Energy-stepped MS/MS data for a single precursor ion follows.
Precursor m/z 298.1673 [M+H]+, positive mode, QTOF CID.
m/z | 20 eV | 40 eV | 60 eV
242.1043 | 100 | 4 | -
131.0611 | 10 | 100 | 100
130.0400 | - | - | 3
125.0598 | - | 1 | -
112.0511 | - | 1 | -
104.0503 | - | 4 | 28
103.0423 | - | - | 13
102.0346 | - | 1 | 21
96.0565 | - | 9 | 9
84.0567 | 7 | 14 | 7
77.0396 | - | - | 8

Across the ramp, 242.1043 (C12H12N5O+) is the base peak at the low end and 131.0611 (C8H7N2+) at the high end.
Question: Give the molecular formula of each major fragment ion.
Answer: 242.1043 C12H12N5O+, 131.0611 C8H7N2+, 104.0503 C7H6N+, 103.0423 C7H5N+, 102.0346 C7H4N+, 84.0567 C3H6N3+
Question: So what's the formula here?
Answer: C16H19N5O
Question: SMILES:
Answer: CC(C)(C)n1cc(NC(=O)CNc2ccc(C#N)cc2)cn1
